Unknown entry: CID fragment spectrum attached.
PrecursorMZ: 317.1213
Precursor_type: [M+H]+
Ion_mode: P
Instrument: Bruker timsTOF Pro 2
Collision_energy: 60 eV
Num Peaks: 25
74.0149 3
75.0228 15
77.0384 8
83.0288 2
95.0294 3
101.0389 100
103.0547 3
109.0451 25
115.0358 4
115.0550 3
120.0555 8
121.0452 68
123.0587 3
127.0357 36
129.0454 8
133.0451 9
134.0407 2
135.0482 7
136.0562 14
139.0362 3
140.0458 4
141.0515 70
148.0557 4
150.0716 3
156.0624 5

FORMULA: C16H14F2N4O
SMILES: c1ccc2c(c1)nnn2CC(=O)NCCc1c(F)cccc1F
NAME: 2-(1H-1,2,3-benzotriazol-1-yl)-N-[2-(2,6-difluorophenyl)ethyl]acetamide
